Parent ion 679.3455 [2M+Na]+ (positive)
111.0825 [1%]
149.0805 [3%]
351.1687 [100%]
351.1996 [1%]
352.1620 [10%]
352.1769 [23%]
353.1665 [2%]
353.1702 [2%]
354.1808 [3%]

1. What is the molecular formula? C19H24N2O3
2. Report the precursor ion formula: C38H48N4NaO6+
3. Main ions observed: 351.1687 C19H24N2NaO3+
4. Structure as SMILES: O=C(Cc1noc2ccccc12)N1CCC(C2CCOCC2)CC1
5. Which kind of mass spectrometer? Bruker timsTOF Pro 2
6. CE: 60 eV
7. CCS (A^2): 271.4
